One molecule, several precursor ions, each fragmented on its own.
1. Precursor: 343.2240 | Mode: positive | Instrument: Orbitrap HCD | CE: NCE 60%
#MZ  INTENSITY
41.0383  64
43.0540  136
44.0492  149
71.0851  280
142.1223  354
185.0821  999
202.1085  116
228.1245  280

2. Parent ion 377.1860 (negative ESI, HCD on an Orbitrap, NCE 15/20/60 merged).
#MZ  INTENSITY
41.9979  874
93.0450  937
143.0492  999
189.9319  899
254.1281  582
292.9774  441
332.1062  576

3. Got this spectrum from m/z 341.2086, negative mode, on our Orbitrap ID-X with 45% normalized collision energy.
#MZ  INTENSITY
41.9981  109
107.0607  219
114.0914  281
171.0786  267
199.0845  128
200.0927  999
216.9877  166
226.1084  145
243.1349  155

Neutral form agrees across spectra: 342.2167 from 343.2240 as [M+H]+, 342.2166 from 377.1860 as [M+Cl]-, 342.2159 from 341.2086 as [M-H]-.
Question: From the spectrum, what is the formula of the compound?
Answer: C18H26N6O
Question: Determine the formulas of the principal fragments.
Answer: from the [M-H]- precursor, 243.1349 C12H15N6-, 226.1084 C12H12N5-, 200.0927 C10H10N5-, 114.0914 C6H12NO-, 107.0607 C6H7N2-
Question: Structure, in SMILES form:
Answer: CCC(CC)C(=O)NCCNc1ccc(Nc2cccc(C)n2)nn1
